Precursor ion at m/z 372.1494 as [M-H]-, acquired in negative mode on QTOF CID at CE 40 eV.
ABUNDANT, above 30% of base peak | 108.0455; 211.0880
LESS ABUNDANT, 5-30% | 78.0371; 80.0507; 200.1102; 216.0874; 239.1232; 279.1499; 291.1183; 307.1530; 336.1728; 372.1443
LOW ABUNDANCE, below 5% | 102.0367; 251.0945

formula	C20H24ClN3O2
smiles	CC1CCCCN1C(=O)c1ccc(NCc2ccn(C)c(=O)c2)cc1Cl
